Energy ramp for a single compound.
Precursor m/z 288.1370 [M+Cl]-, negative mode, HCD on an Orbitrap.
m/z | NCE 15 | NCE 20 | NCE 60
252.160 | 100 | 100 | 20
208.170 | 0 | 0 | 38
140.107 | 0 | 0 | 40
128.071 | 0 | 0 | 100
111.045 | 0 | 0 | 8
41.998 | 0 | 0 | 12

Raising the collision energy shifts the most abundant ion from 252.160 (C14H22NO3-) to 128.071 (C6H10NO2-).
Which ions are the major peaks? 252.160 C14H22NO3-; 208.170 C13H22NO-; 140.107 C8H14NO-; 128.071 C6H10NO2-; 41.998 CNO-
What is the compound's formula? C14H23NO3
Structure, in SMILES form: O=C(O)C1CCC(NC(=O)C2CCCCCC2)C1
